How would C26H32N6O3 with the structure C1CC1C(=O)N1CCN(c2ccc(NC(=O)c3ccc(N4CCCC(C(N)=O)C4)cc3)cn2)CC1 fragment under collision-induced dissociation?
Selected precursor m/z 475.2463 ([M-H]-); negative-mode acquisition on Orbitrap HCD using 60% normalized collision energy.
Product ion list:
TALL (30-100%) | 41.9981 [CNO-], 112.0763 [C6H10NO-], 160.0510 [C8H6N3O-], 245.1399 [C13H17N4O-], 319.1556 [C19H19N4O-], 362.1616 [C20H20N5O2-], 376.1774 [C21H22N5O2-]
MEDIUM (5-30%) | 84.0449 [C4H6NO-], 92.0500 [C6H6N-], 98.0606 [C5H8NO-], 110.0606 [C6H8NO-], 203.0927, 263.0934 [C15H11N4O-], 265.1089 [C15H13N4O-], 321.1700, 432.2400 [C25H30N5O2-]
